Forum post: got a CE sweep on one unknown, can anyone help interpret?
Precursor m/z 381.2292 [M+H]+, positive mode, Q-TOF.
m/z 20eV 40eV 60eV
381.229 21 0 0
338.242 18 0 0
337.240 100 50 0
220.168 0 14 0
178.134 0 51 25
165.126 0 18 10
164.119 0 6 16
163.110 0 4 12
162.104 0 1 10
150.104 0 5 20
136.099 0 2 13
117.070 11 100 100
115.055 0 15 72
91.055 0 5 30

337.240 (C21H29N4+) rules the low-energy spectrum, and 117.070 (C9H9+) rules the high-energy one.
1. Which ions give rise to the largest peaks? 337.240 C21H29N4+, 178.134 C10H16N3+, 164.119 C9H14N3+, 136.099 C8H12N2+, 117.070 C9H9+, 115.055 C9H7+, 91.055 C7H7+
2. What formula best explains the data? C22H28N4O2
3. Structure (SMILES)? CC(C)(C)c1cc(N2CCN(CC=Cc3ccccc3)CC2)nc(C(=O)O)n1
